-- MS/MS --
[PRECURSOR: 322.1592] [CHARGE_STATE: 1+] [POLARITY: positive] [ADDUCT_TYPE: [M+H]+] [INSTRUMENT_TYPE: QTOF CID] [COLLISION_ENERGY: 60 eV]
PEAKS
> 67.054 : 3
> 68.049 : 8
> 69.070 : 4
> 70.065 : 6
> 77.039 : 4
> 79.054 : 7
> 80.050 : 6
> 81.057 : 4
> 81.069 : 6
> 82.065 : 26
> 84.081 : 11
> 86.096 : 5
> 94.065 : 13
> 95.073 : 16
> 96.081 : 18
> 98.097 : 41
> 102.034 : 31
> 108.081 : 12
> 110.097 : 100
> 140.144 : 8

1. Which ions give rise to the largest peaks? 110.097 C7H12N+; 102.034 C7H4N+; 98.097 C6H12N+; 96.081 C6H10N+; 82.065 C5H8N+
2. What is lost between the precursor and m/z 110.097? C9H12N2O2S
3. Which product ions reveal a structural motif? 84.081 = tetrahydropyridinium (piperidine type)
4. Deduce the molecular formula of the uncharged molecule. C16H23N3O2S
5. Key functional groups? tertiary amine, nitrile, sulfonamide, benzene ring, piperidine
6. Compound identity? 3-cyano-N-[(1-propylpiperidin-4-yl)methyl]benzene-1-sulfonamide
7. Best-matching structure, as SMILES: C(C)CN1CCC(CNS(=O)(=O)c2cccc(C#N)c2)CC1
